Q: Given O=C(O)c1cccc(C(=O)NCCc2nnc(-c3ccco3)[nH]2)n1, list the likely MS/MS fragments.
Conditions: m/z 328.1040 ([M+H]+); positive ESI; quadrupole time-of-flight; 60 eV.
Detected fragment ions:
- big peaks [30-100%]: 78.035 [C5H4N+] 81.046 [C4H5N2+] 94.029 [C5H4NO+] 134.072 [C7H8N3+] 162.067 [C8H8N3O+]
- mid-size peaks [5-30%]: 77.040 80.038 [C4H4N2+] 80.050 [C5H6N+] 107.061 [C6H7N2+] 122.024 [C6H4NO2+] 129.045 [C8H5N2+] 133.063
